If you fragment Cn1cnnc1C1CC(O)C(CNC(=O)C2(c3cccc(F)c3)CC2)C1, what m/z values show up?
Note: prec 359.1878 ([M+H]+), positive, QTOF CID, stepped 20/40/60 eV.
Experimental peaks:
mass:84.0563; h:2; assignment:C3H6N3+
mass:109.0454; h:10; assignment:C7H6F+
mass:115.0550; h:25
mass:133.0457; h:13; assignment:C9H6F+
mass:135.0612; h:72; assignment:C9H8F+
mass:147.0798; h:3; assignment:C10H11O+
mass:162.1035; h:26
mass:163.0560; h:2; assignment:C10H8FO+
mass:180.1153; h:3
mass:341.1784; h:32; assignment:C19H22FN4O+
mass:359.1895; h:100; assignment:C19H24FN4O2+
CCS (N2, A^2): 187.5
